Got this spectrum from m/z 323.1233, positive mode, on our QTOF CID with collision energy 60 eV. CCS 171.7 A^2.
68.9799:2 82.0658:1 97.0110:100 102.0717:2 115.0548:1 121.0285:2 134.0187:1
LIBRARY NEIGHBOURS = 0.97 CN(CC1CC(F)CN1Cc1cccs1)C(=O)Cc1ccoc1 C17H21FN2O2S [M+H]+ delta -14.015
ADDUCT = [M+H]+
FORMULA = C16H19FN2O2S
PRECURSOR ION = C16H20FN2O2S+
FRAGMENTS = 97.0110 C5H5S+
SMILES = C1(CNC(=O)Cc2ccoc2)CC(F)CN1Cc1cccs1
